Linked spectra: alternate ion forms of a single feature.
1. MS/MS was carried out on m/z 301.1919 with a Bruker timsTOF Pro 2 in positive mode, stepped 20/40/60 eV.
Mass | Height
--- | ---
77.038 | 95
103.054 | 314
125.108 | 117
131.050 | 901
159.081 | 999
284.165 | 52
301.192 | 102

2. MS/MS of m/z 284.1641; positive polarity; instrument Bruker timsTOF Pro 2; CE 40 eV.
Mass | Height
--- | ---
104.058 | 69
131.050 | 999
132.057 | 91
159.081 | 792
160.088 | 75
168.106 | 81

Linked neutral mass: 300.1846 from 301.1919 as [M+H]+, 300.1834 from 284.1641 as [M+H-NH3]+
1. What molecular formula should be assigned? C18H24N2O2
2. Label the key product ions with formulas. from the [M+H]+ precursor, 159.081 C11H11O+; 131.050 C9H7O+; 125.108 C7H13N2+; 103.054 C8H7+; 77.038 C6H5+
3. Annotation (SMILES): NC(=O)C1CCCC(NC(=O)c2ccc(C3CCC3)cc2)C1
